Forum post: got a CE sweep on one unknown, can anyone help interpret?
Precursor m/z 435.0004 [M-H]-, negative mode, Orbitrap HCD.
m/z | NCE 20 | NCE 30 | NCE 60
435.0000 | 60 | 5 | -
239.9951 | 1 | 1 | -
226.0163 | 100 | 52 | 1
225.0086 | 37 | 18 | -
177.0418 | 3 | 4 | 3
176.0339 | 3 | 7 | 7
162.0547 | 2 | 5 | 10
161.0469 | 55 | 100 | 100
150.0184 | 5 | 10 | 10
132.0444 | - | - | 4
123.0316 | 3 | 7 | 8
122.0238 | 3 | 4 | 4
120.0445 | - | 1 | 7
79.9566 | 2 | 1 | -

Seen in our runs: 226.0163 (C9H8NO4S-) tops the low-energy scan, 161.0469 (C9H7NO2-) tops the high-energy scan.
1. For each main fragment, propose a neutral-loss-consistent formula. 226.0163 C9H8NO4S-; 161.0469 C9H7NO2-
2. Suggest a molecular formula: C18H17BrN2O4S
3. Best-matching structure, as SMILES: Cc1cc2c(cc1S(=O)(=O)N1CCCc3cc(Br)ccc31)NC(=O)CO2
4. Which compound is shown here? 6-[(6-bromo-3,4-dihydroquinolin-1(2H)-yl)sulfonyl]-7-methyl-2H-1,4-benzoxazin-3(4H)-one
